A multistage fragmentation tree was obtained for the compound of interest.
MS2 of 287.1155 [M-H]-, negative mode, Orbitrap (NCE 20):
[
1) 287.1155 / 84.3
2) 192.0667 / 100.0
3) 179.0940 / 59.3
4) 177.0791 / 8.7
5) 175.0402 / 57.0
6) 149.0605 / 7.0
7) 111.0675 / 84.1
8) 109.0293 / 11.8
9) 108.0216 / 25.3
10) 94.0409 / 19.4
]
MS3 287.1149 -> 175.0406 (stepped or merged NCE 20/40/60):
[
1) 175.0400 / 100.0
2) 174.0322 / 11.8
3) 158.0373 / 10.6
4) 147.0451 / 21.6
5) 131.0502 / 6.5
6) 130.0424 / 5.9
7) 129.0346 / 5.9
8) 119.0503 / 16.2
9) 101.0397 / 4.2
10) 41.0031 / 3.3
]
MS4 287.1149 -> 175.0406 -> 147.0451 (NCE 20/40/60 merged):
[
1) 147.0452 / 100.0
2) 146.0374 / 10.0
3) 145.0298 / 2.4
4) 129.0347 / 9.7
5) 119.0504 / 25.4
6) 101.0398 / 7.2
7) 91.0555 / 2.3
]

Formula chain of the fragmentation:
C14H15N4O3- -(C4H8N4)-> C10H7O3- -(CO)-> C9H7O2-
What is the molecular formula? C14H16N4O3
Structure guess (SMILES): CC(NC(=O)C1Oc2ccccc2OC1C)c1ncn[nH]1
